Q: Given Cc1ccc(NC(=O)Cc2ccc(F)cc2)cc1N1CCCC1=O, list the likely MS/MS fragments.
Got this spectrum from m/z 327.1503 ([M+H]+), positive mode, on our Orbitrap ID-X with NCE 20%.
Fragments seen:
```text
* (327.1500, 100) <C19H20FN2O2+>
* (309.1396, 11) <C19H18FN2O+>
* (191.1174, 3) <C11H15N2O+>
* (109.0443, 5) <C7H6F+>
```
